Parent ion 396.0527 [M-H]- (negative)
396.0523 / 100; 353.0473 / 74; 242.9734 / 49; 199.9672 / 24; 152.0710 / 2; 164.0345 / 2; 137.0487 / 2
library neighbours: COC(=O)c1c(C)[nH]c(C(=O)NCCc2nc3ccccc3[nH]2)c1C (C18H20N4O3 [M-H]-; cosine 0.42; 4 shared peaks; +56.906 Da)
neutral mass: 397.0596
formula: C17H17Cl2N3O4
neutral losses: CHNO (isocyanic acid) to 353.0473
smiles: COc1ccc(OC)c(NC(=O)CNc2cc(C(N)=O)c(Cl)cc2Cl)c1
instrument: Bruker timsTOF Pro 2
collision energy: 20 eV
ccs: 188.7
